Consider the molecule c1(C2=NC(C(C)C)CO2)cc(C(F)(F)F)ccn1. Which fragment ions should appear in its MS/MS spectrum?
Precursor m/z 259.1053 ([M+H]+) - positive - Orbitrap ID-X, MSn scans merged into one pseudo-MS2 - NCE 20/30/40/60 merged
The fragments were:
m/z 41.0385 intensidad 9 = C3H5+
m/z 45.0334 intensidad 12 = C2H5O+
m/z 68.9946 intensidad 7 = CF3+
m/z 69.0697 intensidad 33 = C5H9+
m/z 75.0040 intensidad 15
m/z 104.0130 intensidad 14 = C6H2NO+
m/z 104.0368 intensidad 4 = C6H4N2+
m/z 123.0352 intensidad 5
m/z 124.0193 intensidad 5
m/z 126.0149 intensidad 9 = C6H2F2N+
m/z 146.0211 intensidad 14 = C6H3F3N+
m/z 164.0317 intensidad 44
m/z 173.0322 intensidad 100 = C7H4F3N2+
m/z 191.0426 intensidad 5 = C7H6F3N2O+
m/z 192.0266 intensidad 16
m/z 259.1051 intensidad 89 = C12H14F3N2O+
